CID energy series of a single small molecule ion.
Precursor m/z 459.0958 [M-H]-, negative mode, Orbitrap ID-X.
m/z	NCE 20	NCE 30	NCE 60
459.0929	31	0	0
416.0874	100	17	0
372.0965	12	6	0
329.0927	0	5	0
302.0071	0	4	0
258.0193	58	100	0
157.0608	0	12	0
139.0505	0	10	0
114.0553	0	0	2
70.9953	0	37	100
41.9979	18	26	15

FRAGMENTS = 41.9979 CNO-
FORMULA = C18H19F3N4O5S
SMILES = Cc1nc(-c2ccc(OC(F)(F)F)cc2)sc1C(=O)NC(CCCNC(N)=O)C(=O)O
